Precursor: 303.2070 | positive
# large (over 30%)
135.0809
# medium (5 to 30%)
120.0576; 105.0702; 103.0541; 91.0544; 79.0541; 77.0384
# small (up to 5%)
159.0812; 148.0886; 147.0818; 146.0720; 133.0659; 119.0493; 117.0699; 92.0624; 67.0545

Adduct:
[M+H]+
Molecular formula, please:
C18H26N2O2
Peak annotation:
135.0809 C9H11O+, 120.0576 C8H8O+, 105.0702 C8H9+, 103.0541 C8H7+, 91.0544 C7H7+
Substructures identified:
amide; methoxy; primary amine; benzene ring; pyrrolidine
Structure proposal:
COc1cc(C2(C(=O)N3CCC(N)C3)CCCC2)ccc1C
Which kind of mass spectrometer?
Bruker timsTOF Pro 2
Collision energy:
60 eV
CCS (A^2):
172.0
